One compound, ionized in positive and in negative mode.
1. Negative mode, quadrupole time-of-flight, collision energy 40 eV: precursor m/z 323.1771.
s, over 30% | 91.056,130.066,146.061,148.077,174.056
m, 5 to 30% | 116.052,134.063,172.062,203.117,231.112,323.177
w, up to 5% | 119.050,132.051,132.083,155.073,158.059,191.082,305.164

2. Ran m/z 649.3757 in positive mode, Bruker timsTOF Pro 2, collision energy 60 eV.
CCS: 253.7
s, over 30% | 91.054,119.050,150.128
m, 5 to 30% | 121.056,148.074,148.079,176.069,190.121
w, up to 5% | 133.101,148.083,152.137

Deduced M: 324.1844 from 323.1771 as [M-H]-; 324.1842 from 649.3757 as [2M+H]+.
FORMULA: C20H24N2O2
FRAGMENTS: from the [2M+H]+ precursor, 176.069 C10H10NO2+, 150.128 C10H16N+, 148.074 C9H10NO+, 119.050 C8H7O+, 91.054 C7H7+
SMILES: Cc1cccc(C(=O)NCC(=O)NC(C)CCc2ccccc2)c1
NAME: 2-[(3-methylphenyl)formamido]-N-(4-phenylbutan-2-yl)acetamide
